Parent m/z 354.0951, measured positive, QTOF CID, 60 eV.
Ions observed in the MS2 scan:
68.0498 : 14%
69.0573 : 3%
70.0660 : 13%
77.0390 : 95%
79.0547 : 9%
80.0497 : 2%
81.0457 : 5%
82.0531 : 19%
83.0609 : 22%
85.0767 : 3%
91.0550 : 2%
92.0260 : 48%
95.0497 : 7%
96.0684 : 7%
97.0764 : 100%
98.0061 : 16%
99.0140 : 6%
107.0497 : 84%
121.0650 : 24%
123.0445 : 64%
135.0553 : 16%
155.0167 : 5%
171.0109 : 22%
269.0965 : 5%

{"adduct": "[M+H]+", "formula": "C15H19N3O3S2", "groups": "methoxy, tertiary amine, sulfonamide, benzene ring, piperazine, thiazole", "smiles": "COc1ccc(S(=O)(=O)N2CCN(Cc3nccs3)CC2)cc1"}
